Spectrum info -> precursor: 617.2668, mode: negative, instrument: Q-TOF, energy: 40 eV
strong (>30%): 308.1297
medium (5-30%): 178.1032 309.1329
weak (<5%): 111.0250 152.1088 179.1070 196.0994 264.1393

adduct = [2M-H]-
formula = C16H20FNO4
smiles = C1CCN(C(=O)C(C)(C)Oc2ccc(F)cc2)CC1C(=O)O
